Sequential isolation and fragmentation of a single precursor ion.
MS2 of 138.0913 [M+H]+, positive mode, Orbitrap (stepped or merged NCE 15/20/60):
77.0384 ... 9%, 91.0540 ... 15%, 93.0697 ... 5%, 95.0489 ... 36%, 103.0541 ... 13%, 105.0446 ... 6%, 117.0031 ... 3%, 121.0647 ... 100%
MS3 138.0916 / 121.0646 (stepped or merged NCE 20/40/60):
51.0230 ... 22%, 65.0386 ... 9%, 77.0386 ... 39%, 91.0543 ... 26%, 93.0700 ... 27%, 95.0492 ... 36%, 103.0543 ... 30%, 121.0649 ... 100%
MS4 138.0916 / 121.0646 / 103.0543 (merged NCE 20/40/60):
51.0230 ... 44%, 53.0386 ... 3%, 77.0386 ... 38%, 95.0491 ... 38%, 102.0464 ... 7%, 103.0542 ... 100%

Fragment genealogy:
C8H12NO+, minus H3N gives C8H9O+, minus H2O gives C8H7+
1. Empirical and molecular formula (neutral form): C8H11NO
2. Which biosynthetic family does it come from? Alkaloids > Tyrosine alkaloids > Phenylethylamines
3. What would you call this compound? tyramine
4. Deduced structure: NCCc1ccc(O)cc1
5. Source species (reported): Desmodium triflorum, Senegalia berlandieri, Nicotiana tabacum, Senegalia roemeriana and 29 more
